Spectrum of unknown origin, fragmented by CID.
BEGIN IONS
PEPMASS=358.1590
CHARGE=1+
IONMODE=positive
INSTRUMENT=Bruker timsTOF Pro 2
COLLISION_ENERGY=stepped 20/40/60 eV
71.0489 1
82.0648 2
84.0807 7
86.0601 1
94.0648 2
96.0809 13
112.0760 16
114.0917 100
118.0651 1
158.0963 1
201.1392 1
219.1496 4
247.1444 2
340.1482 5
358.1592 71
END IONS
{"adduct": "[M+H]+", "neutral_losses": "H2O (water) to 340.1482", "formula": "C19H23N3O2S", "smiles": "c1ccc(CSc2ccccn2)cc1NC(=O)CN1CCCC(O)C1"}
